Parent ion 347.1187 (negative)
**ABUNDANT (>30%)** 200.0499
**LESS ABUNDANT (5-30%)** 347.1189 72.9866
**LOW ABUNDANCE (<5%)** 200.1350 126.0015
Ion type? [M-H]-
MolecularFormula: C16H20N4O3S
Report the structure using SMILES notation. COC(=O)CCCc1nnc(NC(=O)NC(C)c2ccccc2)s1
Instrument: Bruker timsTOF Pro 2
Which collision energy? stepped 20/40/60 eV
Collision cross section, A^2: 195.1
